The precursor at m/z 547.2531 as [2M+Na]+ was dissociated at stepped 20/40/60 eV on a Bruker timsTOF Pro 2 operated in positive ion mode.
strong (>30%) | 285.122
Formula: C14H18N2O3
Fragments: 285.122 C14H18N2NaO3+
